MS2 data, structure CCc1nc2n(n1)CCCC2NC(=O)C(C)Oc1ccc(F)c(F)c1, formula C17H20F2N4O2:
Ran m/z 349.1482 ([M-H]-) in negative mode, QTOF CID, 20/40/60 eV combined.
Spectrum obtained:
strong (>30%): 129.0159
medium (5-30%): 277.1278 96.0572 349.1485 89.0039
weak (<5%): 109.0101 128.0318
Collision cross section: 183.4
